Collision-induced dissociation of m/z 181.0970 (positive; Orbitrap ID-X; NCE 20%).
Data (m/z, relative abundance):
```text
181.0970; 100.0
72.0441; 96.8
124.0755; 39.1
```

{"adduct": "[M]+", "precursor_ion": "C9H13N2O2+", "fragments": "72.0441 C3H6NO+", "formula": "C9H13N2O2+", "class": "Pyridines and derivatives / Methylpyridines", "groups": "carbamate; pyridine", "smiles": "c1cc(OC(=O)N(C)C)c[n+](C)c1", "name": "pyridostigmine"}
